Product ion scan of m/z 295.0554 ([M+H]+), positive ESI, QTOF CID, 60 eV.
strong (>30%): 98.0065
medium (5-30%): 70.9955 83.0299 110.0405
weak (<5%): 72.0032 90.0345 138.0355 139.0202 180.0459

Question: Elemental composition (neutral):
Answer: C13H11FN2O3S
Question: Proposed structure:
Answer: CC(=O)Nc1ccc(F)c(C(=O)OCc2cncs2)c1
